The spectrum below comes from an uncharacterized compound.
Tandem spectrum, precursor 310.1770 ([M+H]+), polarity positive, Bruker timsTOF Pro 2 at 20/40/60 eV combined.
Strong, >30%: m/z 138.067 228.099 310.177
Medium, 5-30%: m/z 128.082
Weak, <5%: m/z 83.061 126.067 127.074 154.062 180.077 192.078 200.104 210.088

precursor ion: C15H24N3O4+
fragments: 228.099 C9H14N3O4+, 210.088 C9H12N3O3+, 200.104 C8H14N3O3+, 154.062 C6H8N3O2+, 138.067 C6H8N3O+, 128.082 C5H10N3O+, 126.067 C5H8N3O+, 83.061 C4H7N2+
formula: C15H23N3O4
rdbe: 6
smiles: Cc1c(NC(=O)C2(O)COC2)c(=O)n(C2CCCCC2)n1C
name: N-(2-cyclohexyl-1,5-dimethyl-3-oxo-2,3-dihydro-1H-pyrazol-4-yl)-3-hydroxyoxetane-3-carboxamide
